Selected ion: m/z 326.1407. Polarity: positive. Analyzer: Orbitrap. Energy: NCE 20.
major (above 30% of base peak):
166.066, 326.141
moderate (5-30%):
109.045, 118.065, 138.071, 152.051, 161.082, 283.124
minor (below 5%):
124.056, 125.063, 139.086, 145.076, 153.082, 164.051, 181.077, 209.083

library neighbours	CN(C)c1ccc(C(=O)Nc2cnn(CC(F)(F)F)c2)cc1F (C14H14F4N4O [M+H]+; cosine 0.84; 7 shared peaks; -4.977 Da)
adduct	[M+H]+
candidate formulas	C17H16FN5O (-1.4 ppm), C13H25Cl2N3O2 (+3.2 ppm), C14H22F3NO2S (+3.3 ppm); 20 CHNOPSFCl formulas within 5 ppm
formula	C17H16FN5O
fragments	166.066 C9H9FNO+, 138.071 C8H9FN+, 109.045 C7H6F+
diagnostic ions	109.045 = fluorobenzyl
groups	amide; benzene ring; aryl fluoride
smiles	Cc1ccc(-c2nnn(CC(=O)N(C)c3ccc(F)cc3)n2)cc1
